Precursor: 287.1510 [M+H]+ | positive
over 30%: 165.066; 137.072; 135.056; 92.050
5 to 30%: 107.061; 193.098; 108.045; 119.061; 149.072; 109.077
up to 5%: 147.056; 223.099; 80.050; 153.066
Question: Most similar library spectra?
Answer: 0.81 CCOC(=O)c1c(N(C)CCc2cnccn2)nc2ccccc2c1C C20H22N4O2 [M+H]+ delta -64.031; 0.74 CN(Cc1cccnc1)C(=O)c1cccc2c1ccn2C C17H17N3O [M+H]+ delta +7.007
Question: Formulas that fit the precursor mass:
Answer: C9H24Cl2N6 (-0.8 ppm), C15H18N4O2 (+2.6 ppm), C14H23ClN2O2 (-3.8 ppm), C15H26OS2 (+4.2 ppm), C7H23ClN8S (-6.2 ppm); 22 CHNOPSFCl formulas within 10 ppm
Question: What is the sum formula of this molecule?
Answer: C15H18N4O2
Question: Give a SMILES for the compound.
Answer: CCOC(=O)c1cccnc1N(C)CCc1cnccn1
Question: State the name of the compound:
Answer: ethyl 2-{methyl[2-(pyrazin-2-yl)ethyl]amino}pyridine-3-carboxylate
Question: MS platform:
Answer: Bruker timsTOF Pro 2
Question: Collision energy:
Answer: 40 eV
Question: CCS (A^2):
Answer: 162.3
